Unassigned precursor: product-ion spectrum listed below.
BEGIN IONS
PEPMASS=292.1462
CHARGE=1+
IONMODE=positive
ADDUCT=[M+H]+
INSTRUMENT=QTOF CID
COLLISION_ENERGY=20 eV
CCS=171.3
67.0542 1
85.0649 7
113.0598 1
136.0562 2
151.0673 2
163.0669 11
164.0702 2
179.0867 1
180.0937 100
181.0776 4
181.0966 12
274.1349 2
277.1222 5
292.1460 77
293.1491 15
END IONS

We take [M+H]+, so the intact neutral weighs 292.1462 - 1.0073 = 291.1389 Da.
18 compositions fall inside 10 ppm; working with C15H18FN3O2 (+2.1 ppm; RDBE 8).
Going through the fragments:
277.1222 C14H16FN3O2+, loss of a methyl radical (CH3)
180.0937 C9H11FN3+, loss of C6H8O2
85.0649 C5H9O+, loss of C10H10FN3O
Annotation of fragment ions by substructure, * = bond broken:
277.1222 *c1c(F)cccc1NCc1noc(C2CCOCC2)n1
85.0649 *C1CCOCC1
Formula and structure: C15H18FN3O2; Cc1c(F)cccc1NCc1noc(C2CCOCC2)n1
